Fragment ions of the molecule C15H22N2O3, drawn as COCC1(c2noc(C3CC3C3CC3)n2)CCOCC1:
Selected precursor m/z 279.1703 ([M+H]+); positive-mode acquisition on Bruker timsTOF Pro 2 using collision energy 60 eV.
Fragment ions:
strong (>30%): 77.039 [C6H5+] 79.054 [C6H7+] 81.070 [C6H9+] 94.065 98.084 [C5H10N2+] 126.078 [C6H10N2O+]
medium (5-30%): 65.039 [C5H5+] 67.055 [C5H7+] 70.053 [C3H6N2+] 80.050 81.057 95.050 [C6H7O+] 97.076 [C5H9N2+] 109.077 [C6H9N2+] 111.056 [C5H7N2O+] 122.061
